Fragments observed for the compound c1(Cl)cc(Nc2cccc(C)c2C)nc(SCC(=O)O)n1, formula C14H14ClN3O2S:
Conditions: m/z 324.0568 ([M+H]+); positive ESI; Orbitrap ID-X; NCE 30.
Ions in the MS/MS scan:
{peak_mz = 215.064 | int = 2; peak_mz = 219.069 | int = 14; peak_mz = 242.075 | int = 12; peak_mz = 278.052 | int = 100; peak_mz = 306.047 | int = 35; peak_mz = 324.057 | int = 9}
